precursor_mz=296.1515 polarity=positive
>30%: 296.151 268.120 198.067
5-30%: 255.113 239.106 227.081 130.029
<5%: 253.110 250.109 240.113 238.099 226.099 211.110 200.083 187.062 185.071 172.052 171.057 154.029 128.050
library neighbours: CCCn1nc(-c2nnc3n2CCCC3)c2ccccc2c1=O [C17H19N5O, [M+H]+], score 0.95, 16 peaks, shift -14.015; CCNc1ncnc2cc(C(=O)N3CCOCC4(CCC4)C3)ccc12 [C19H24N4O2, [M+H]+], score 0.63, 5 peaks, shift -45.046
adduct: [M+H]+
formula: C16H17N5O
fragments: 268.120 C14H14N5O+; 255.113 C13H13N5O+; 227.081 C11H9N5O+; 171.057 C10H7N2O+; 154.029 C10H4NO+; 130.029 C8H4NO+
smiles: n12c(nnc1-c1nn(CC)c(=O)c3ccccc13)CCCC2
name: 2-ethyl-4-{5H,6H,7H,8H-[1,2,4]triazolo[4,3-a]pyridin-3-yl}-1,2-dihydrophthalazin-1-one
instrument: Bruker timsTOF Pro 2
collision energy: 40 eV
ccs: 171.5
